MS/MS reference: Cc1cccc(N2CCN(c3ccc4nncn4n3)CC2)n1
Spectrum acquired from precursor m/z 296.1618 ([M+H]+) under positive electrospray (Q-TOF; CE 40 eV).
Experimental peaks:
80.051 37
92.051 281
107.061 87
121.052 146
121.077 51
133.077 87
135.093 999
147.092 31
159.092 30
161.108 383
162.080 593
296.163 63
Collision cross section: 174.7
